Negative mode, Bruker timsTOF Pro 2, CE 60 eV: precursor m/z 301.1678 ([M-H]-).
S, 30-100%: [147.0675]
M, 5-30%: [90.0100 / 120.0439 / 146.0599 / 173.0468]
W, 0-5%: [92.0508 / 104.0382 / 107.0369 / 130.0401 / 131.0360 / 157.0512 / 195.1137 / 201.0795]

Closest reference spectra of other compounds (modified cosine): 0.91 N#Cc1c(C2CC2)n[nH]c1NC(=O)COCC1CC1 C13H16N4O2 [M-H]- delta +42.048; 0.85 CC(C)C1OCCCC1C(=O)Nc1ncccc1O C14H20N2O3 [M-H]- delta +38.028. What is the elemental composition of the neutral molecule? C16H22N4O2. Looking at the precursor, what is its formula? C16H21N4O2-. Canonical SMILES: CCC(OC1CCCC1)C(=O)Nc1[nH]nc(C2CC2)c1C#N.
